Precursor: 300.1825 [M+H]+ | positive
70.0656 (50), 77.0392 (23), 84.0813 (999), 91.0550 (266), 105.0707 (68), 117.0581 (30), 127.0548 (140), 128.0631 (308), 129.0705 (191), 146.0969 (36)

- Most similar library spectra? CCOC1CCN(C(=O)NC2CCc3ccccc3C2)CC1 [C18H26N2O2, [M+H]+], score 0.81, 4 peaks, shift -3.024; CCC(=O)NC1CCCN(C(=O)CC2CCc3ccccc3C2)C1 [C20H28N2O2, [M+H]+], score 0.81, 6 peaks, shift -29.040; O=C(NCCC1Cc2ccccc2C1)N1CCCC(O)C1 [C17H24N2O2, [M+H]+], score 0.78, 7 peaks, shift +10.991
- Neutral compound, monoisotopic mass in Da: 299.1746
- Which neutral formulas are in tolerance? C8H23ClFN9 (+1.1 ppm), C16H21N5O (+2.0 ppm), C14H26N3O2P (-3.5 ppm), C13H25N5OS (-9.2 ppm); 17 CHNOPSFCl formulas within 10 ppm
- Which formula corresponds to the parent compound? C16H21N5O
- Proposed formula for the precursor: C16H22N5O+
- Diagnostic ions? 91.0550 = benzyl/tropylium; 77.0392 = phenyl; 70.0656 = pyrrolinium (proline/pyrrolidine immonium)
- Output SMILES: O=C(Cn1nnnc1CCCc1ccccc1)N1CCCC1
- MS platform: Bruker timsTOF Pro 2
- CE: 60 eV
- Collision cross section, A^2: 170.8
